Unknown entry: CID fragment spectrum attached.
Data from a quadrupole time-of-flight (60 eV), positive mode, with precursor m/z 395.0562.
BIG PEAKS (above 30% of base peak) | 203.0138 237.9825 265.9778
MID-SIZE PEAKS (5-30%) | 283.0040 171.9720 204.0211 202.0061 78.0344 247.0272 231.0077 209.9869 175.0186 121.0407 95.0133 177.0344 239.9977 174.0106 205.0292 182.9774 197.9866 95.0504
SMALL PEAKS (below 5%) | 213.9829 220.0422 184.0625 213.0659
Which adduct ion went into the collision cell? [M+H]+. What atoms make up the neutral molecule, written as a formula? C18H16Cl2N2O4. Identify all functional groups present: carboxylic acid, amide, benzene ring, pyridine, aryl chloride. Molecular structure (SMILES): O=C(NC1CCC(C(=O)O)C1)c1ccc(Oc2cccc(Cl)c2Cl)nc1.
